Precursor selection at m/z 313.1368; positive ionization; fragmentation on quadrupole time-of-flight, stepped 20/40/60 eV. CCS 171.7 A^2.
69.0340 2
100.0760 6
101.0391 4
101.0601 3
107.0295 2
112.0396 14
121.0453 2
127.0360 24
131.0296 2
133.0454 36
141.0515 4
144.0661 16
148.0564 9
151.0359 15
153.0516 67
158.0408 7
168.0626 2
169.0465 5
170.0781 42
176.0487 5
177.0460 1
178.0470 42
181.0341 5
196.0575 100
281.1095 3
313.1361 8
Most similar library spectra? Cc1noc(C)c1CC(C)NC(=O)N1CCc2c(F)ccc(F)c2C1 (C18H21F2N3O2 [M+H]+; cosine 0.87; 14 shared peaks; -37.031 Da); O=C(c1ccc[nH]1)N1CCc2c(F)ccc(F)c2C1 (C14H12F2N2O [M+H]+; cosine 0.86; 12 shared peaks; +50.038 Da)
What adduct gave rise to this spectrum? [M+H]+
Uncharged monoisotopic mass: 312.1285
Formulas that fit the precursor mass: C17H22ClFO2 (+0.9 ppm), C15H18F2N2O3 (+3.1 ppm), C12H25ClN2O3S (+6.7 ppm), C12H22F2N2O3S (-7.7 ppm); 42 CHNOPSFCl formulas within 10 ppm
Which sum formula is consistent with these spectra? C15H18F2N2O3
Molecular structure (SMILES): COC(=O)CCCNC(=O)N1CCc2c(F)ccc(F)c2C1
What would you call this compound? methyl 4-[(5,8-difluoro-1,2,3,4-tetrahydroisoquinoline-2-carbonyl)amino]butanoate
